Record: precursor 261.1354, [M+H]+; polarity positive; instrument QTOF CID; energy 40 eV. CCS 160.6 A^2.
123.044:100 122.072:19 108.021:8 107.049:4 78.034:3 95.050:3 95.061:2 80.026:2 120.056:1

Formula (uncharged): C13H16N4O2. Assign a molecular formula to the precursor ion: C13H17N4O2+. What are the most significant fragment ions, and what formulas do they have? 123.044 C7H7O2+, 122.072 C6H8N3+, 108.021 C4H2N3O+, 107.049 C7H7O+. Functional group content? amide; furan. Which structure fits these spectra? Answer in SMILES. CCc1occc1C(=O)NC1(c2nnc[nH]2)CCC1.
